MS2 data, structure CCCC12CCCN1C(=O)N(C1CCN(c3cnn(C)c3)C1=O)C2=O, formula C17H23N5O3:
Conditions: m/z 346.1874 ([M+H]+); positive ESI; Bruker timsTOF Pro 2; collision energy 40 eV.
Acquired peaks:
strong, 30-100%: [110.071,112.112,164.082]
medium, 5-30%: [136.087,156.102,193.134,207.088,346.187]
Collision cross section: 182.8
